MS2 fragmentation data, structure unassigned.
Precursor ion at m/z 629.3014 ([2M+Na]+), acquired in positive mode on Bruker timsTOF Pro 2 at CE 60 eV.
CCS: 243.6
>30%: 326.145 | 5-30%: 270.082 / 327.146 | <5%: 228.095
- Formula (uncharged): C14H20F3N3O
- Substructure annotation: amide; pyrazole; trifluoromethyl
- Which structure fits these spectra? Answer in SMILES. CN(CC(F)(F)F)C(=O)c1cc(C2CC2)n(C(C)(C)C)n1
- Name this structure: 1-tert-butyl-5-cyclopropyl-N-methyl-N-(2,2,2-trifluoroethyl)-1H-pyrazole-3-carboxamide
